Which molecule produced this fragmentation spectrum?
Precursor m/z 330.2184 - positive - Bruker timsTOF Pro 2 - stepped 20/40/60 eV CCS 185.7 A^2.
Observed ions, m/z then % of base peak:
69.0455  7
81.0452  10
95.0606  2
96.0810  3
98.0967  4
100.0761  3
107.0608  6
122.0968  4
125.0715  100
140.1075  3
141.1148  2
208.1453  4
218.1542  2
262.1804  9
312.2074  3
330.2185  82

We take [M+H]+, so the intact neutral weighs 330.2184 - 1.0073 = 329.2111 Da.
Note: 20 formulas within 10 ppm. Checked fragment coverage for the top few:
C16H28FN3O3 -1.1 ppm, 91%
C19H27N3O2 +2.4 ppm, 100%
C12H24FN9O +7.1 ppm, 100%
Result: C19H27N3O2 (+2.4 ppm, RDBE 8). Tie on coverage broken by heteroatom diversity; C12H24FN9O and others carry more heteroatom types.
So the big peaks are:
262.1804 C16H24NO2+, loss of C3H4N2
208.1453 C11H18N3O+, loss of C8H10O
140.1075 C8H14NO+, loss of C11H14N2O
125.0715 C6H9N2O+, loss of C13H19NO
122.0968 C8H12N+, loss of C11H16N2O2
107.0608 C6H7N2+, loss of C13H21NO2
98.0967 C6H12N+, loss of C13H16N2O2
81.0452 C4H5N2+, loss of C15H23NO2
69.0455 C3H5N2+, loss of C16H23NO2
Possible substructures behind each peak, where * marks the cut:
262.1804 *CC(O)CN1CCC(Oc2ccc(C)c(C)c2)CC1
208.1453 *C1CCN(CC(O)Cn2cccn2)CC1
140.1075 *CC(O)CN1CCC(*)CC1
125.0715 *CC(O)Cn1cccn1
This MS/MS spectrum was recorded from Cc1ccc(OC2CCN(CC(O)Cn3cccn3)CC2)cc1C, which has the formula C19H27N3O2.
